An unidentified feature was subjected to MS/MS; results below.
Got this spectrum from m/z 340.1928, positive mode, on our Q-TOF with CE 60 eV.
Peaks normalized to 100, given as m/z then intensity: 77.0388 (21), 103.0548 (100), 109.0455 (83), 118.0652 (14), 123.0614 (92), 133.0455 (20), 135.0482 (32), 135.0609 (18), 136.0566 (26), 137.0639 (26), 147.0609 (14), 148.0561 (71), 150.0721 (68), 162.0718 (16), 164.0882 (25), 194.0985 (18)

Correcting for [M+H]+, the parent compound comes out at 340.1928 - 1.0073 = 339.1855 Da.
Candidates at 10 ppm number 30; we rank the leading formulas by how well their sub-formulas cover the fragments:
C19H22FN5 -1.2 ppm, 100%
C18H26FNO4 +2.8 ppm, 100%
C16H23F2N5O -4.5 ppm, 100%
C18H27ClFN3 -6.6 ppm, 97%
C19H27F2NS +6.8 ppm, 97%
Fragment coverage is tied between C18H26FNO4 and C19H22FN5; the assignment is C18H26FNO4 (+2.8 ppm, RDBE 6).
Peak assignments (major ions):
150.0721 C9H9FN+, loss of C9H18O4
148.0561 C9H7FN+, loss of C9H20O4
123.0614 C8H8F+, loss of C10H19NO4
109.0455 C7H6F+, loss of C11H21NO4; fluorobenzyl
103.0548 C8H7+, loss of C10H20FNO4
Fragment-to-structure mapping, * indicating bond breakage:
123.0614 *CC(*)c1ccc(F)cc1
109.0455 *C(*)c1ccc(F)cc1
The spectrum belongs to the C18H26FNO4 compound C(O)(COC1CCOCC1)CN1CCOC(c2ccc(F)cc2)C1.
Stereochemical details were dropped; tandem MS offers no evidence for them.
